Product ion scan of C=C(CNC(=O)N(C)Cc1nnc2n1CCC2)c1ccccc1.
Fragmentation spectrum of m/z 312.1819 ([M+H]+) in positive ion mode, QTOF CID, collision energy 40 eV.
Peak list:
[110.0718,100.0] (C5H8N3+), [117.0706,2.1] (C9H9+), [122.0717,6.7] (C6H8N3+), [153.1139,5.5] (C7H13N4+)
CCS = 173.0
